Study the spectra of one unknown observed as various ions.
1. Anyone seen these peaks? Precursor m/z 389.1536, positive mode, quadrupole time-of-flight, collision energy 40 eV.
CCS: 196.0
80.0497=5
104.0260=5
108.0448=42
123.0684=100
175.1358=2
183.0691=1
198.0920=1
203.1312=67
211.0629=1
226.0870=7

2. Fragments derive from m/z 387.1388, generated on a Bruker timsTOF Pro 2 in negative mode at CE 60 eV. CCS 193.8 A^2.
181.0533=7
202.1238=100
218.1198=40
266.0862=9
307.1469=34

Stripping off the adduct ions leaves 388.1463 from 389.1536 as [M+H]+; 388.1461 from 387.1388 as [M-H]-.
- What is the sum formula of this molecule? C20H24N2O4S
- Annotate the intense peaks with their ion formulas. from the [M+H]+ precursor, 203.1312 C13H17NO+; 123.0684 C7H9NO+; 108.0448 C6H6NO+; 104.0260 C7H4O+; 80.0497 C5H6N+
- Structure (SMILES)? COc1ccccc1NS(=O)(=O)c1ccc(C(=O)N2CCCCCC2)cc1
